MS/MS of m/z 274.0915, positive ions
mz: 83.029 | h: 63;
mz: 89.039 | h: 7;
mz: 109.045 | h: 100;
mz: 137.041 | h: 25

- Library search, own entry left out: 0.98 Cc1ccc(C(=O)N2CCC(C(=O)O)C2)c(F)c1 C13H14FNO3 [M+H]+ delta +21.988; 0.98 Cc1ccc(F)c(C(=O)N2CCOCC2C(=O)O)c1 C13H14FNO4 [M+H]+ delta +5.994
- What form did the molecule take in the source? [M+H]+
- Formula: C12H16FNO3S
- Can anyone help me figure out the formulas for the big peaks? 109.045 C7H6F+, 89.039 C7H5+
- Rings/DBs: 5
- Which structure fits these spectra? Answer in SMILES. CCS(=O)(=O)CCNC(=O)c1cc(C)ccc1F
- MS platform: Bruker timsTOF Pro 2
- Collision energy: 60 eV
- Collision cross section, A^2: 156.6
